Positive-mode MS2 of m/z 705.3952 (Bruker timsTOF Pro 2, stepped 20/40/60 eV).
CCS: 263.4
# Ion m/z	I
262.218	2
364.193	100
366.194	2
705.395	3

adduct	[2M+Na]+
formula	C18H31NO3S
smiles	C(=O)(CC1(CS(C)(=O)=O)CC1)N1CCCC2(CCCCCC2)C1
